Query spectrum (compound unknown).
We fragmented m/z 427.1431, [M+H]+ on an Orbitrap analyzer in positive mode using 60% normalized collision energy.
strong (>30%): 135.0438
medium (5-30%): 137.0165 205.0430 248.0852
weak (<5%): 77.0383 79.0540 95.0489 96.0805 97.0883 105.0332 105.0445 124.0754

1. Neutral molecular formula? C21H22N4O4S
2. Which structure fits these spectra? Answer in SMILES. N(Cc1ccc2c(c1)OCO2)C(=O)CN1CCC(c2nc(-c3cccs3)no2)CC1
